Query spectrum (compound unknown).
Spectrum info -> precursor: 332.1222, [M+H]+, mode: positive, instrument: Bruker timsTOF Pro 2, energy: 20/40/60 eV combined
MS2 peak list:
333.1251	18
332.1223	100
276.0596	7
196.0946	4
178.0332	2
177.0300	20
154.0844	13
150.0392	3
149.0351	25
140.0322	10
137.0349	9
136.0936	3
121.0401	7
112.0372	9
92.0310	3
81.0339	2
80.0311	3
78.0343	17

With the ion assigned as [M+H]+, the free molecule has mass 332.1222 - 1.0073 = 331.1149.
Tolerance 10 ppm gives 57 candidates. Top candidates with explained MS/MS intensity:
C14H16F3N3O3 +1.7 ppm, 88%
C12H13N9O3 +2.4 ppm, 87%
C10H18N7O4P -2.6 ppm, 87%
C12H21N5O2S2 +3.8 ppm, 87%
Both C14H16F3N3O3 and C12H13N9O3 account for the product ions equally. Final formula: C14H16F3N3O3 (+1.7 ppm, RDBE 7).
My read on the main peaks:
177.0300 C8H5N2O3+, loss of C6H12F3N
154.0844 C6H11F3N+, loss of C8H6N2O3
149.0351 C7H5N2O2+, loss of C7H12F3NO
140.0322 C4H5F3NO+, loss of C10H12N2O2
78.0343 C5H4N+, loss of C9H13F3N2O3
Conclusion: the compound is CC(C)CN(CC(F)(F)F)C(=O)Cn1c(=O)oc2cccnc21, formula C14H16F3N3O3.
